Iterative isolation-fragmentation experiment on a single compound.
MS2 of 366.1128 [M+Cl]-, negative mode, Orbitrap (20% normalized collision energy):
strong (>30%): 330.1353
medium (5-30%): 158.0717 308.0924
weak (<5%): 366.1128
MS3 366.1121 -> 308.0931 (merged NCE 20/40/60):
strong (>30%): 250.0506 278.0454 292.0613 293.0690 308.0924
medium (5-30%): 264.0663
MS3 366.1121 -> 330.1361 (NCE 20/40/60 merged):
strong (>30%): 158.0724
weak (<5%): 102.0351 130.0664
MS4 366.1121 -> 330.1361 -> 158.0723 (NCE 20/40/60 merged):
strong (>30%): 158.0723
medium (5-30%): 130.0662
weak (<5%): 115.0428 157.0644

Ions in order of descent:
C19H17ClN5O- -(ClH7O)-> C19H10N5-
C19H17ClN5O- -(ClH)-> C19H16N5O- -(C10H8N2O)-> C9H8N3-
FORMULA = C19H17N5O
SMILES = Cc1cc(-c2ccncc2)nn1CCNC(=O)c1cccc(C#N)c1
